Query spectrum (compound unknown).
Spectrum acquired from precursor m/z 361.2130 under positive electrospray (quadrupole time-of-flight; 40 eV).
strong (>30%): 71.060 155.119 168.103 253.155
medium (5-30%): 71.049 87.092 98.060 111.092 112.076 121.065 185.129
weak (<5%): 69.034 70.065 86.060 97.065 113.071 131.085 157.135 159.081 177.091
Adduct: [M+H]+
Formula: C20H28N2O4
Smiles: Cc1ccccc1OCCCC(=O)N1CCN(C(=O)C2CCCO2)CC1
